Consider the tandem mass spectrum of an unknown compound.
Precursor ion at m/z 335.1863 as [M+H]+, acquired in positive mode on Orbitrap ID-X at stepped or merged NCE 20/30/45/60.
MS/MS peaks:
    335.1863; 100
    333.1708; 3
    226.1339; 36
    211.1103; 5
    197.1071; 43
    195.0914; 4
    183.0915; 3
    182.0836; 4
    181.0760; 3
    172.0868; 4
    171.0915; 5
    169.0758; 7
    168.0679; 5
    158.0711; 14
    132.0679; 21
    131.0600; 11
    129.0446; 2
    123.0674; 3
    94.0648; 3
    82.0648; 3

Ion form [M+H]+; neutral M computed as 335.1863 - 1.0073 = 334.1790.
There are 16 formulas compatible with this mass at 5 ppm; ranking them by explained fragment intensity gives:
C20H22N4O -1.0 ppm, 100%
C13H19FN10 +3.6 ppm, 97%
C17H23FN4O2 -4.4 ppm, 94%
We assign C20H22N4O, which fits the MS/MS peaks best (-1.0 ppm; RDBE = 12).
What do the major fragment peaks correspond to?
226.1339 C14H16N3+, loss of C6H7NO
211.1103 C13H13N3+, loss of C7H10NO
197.1071 C13H13N2+, loss of C7H10N2O
169.0758 C11H9N2+, loss of C9H14N2O
168.0679 C11H8N2+, loss of C9H15N2O
132.0679 C8H8N2+, loss of C12H15N2O
131.0600 C8H7N2+, loss of C12H16N2O
Product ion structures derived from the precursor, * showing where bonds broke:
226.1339 *CN1CCC(c2ccc3cccnc3n2)CC1
211.1103 *N1CCC(c2ccc3cccnc3n2)CC1
197.1071 *CCC(CC*)c1ccc2cccnc2n1
131.0600 *c1ccc2cccnc2n1
Assigned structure Cn1ccc(CN2CCC(c3ccc4cccnc4n3)CC2)cc1=O; molecular formula C20H22N4O.
